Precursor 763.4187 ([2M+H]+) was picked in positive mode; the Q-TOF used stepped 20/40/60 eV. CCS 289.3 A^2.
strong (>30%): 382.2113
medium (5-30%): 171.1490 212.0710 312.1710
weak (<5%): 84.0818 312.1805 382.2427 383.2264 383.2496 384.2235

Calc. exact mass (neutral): 381.2052. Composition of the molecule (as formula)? C22H27N3O3. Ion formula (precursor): C44H55N6O6+. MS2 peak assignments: 382.2113 C22H28N3O3+, 212.0710 C13H10NO2+, 171.1490 C9H19N2O+. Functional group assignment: amide; benzene ring; pyridine; piperidine. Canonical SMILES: CCCC(=O)NC1CCCN(C(=O)c2cc(-c3ccccc3)c(C)[nH]c2=O)C1.
